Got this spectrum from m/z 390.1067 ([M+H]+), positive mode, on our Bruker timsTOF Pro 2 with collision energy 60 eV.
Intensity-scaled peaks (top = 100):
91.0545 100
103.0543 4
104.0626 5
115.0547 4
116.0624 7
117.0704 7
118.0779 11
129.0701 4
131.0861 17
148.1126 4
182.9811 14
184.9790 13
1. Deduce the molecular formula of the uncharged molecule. C20H24BrNO2
2. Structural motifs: amide, alcohol, benzene ring, aryl bromide
3. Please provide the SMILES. Cc1cc(CCC(=O)NC(C)C(O)Cc2ccccc2)ccc1Br
